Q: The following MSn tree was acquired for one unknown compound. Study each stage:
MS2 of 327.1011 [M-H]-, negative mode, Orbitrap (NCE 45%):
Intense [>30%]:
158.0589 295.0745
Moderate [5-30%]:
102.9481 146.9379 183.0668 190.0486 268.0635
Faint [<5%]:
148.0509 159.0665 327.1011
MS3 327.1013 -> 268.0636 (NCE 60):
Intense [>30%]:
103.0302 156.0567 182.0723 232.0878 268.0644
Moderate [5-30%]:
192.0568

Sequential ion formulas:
C17H16ClN4O- -(C2H5NO)-> C15H11ClN3-
Predicted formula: C17H17ClN4O
Which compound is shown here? N-[2-(3-Chlorophenyl)-2-methoxypropyl]pyrido[3,4-d]pyrimidin-4-amine
SMILES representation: c1nccc2c(NCC(C)(OC)c3cccc(Cl)c3)ncnc12
